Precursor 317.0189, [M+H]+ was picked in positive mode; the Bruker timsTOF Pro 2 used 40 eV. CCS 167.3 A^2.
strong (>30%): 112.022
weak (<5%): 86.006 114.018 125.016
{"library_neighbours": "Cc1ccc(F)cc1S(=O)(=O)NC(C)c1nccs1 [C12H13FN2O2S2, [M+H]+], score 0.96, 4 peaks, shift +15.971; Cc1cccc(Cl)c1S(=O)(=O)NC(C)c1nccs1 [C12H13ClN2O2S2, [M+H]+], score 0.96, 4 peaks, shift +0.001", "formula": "C12H13ClN2O2S2", "fragments": "112.022 C5H6NS+", "smiles": "Cc1ccc(Cl)cc1S(=O)(=O)NC(C)c1nccs1", "name": "5-chloro-2-methyl-N-[(1S)-1-(1,3-thiazol-2-yl)ethyl]benzene-1-sulfonamide"}
